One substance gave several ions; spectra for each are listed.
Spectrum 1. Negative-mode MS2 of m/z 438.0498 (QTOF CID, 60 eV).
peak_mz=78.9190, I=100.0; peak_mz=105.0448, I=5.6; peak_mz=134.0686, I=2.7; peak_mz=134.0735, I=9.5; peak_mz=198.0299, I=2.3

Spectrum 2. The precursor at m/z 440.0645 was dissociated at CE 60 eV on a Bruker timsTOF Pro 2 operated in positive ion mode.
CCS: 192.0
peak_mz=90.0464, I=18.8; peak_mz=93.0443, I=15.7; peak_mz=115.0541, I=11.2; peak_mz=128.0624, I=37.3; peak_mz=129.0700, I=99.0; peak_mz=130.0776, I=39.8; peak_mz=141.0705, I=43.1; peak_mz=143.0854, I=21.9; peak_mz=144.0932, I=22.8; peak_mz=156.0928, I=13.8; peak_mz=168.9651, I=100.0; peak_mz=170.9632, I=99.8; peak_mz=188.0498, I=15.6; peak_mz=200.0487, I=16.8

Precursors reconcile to 439.0571 from 438.0498 as [M-H]-; 439.0572 from 440.0645 as [M+H]+.
Q: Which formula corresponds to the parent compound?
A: C18H22BrN3O3S
Q: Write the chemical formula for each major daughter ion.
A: from the [M+H]+ precursor, 168.9651 C7H6Br+; 144.0932 C11H12+; 141.0705 C11H9+; 130.0776 C10H10+; 129.0700 C10H9+
Q: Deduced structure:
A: n1cc(S(=O)(=O)NC)ccc1NCC1(c2cccc(Br)c2)CCOCC1
